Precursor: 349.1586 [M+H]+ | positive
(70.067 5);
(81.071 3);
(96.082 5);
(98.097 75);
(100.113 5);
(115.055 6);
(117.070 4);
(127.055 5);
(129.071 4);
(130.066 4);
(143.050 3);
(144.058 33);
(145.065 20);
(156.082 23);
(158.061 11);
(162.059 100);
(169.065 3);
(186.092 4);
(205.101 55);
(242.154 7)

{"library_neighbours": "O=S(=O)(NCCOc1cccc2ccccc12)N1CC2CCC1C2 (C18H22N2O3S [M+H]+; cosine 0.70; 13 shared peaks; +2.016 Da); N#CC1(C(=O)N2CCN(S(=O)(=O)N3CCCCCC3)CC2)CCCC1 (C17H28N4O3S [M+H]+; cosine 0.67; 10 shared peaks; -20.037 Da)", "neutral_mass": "348.1508", "candidate_formulas": "C10H26ClFN6O2S (+0.8 ppm), C18H24N2O3S (+1.6 ppm), C13H19F3N6O2 (-2.4 ppm), C14H28F3O2PS (+3.9 ppm), C10H25FN4O6S (+9.9 ppm); 68 CHNOPSFCl formulas within 10 ppm", "formula": "C18H24N2O3S", "fragments": "162.059 C6H12NO2S+, 144.058 C10H8O+, 98.097 C6H12N+", "smiles": "C(CNS(=O)(=O)N1CCCCCC1)Oc1cccc2ccccc12", "name": "N-[2-(naphthalen-1-yloxy)ethyl]azepane-1-sulfonamide", "instrument": "Bruker timsTOF Pro 2", "collision_energy": "40 eV", "ccs": "172.8"}
